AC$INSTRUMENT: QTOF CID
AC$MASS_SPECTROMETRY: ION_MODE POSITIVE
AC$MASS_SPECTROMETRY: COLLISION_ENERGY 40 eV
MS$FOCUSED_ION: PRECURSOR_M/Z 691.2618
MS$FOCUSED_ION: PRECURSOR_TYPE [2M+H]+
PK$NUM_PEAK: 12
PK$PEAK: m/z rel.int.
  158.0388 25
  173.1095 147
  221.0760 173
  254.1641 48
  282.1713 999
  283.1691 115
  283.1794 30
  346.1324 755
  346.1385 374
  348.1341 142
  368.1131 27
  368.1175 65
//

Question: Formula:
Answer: C16H19N5O2S
Question: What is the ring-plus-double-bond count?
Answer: 10
Question: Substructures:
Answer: sulfone; benzene ring; imidazole
Question: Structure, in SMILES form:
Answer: Cc1ccc(C)c(-n2ccnc2S(=O)(=O)Cc2nnc(C)n2C)c1
